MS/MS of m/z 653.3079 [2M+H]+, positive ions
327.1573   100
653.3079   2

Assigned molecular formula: C16H18N6O2
PRECURSOR_FORMULA: C32H37N12O4+
Product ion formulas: 327.1573 C16H19N6O2+
Instrument: Bruker timsTOF Pro 2
Collision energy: 20 eV
Collision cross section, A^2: 230.0
